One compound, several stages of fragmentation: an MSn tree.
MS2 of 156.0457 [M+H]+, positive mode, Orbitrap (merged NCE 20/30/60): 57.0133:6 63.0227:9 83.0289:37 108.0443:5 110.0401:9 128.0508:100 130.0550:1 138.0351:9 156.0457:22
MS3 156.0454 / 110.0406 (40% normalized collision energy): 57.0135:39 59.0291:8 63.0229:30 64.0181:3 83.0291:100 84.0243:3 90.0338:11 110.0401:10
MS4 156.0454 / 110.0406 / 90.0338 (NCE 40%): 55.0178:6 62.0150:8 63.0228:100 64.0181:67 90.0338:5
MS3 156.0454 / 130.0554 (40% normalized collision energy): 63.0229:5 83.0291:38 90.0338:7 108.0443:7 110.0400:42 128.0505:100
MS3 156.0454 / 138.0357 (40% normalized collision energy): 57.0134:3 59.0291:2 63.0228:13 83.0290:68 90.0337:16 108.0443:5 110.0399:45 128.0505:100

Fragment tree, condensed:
C7H7FNO2+, minus CH2O2 gives C6H5FN+, minus FH gives C6H4N+
C7H7FNO2+, minus H2O gives C7H5FNO+
What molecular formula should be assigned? C7H6FNO2
Structural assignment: O=C(O)Cc1ccc(F)cn1
Which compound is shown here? 2-(5-FLUOROPYRIDIN-2-YL)ACETIC ACID
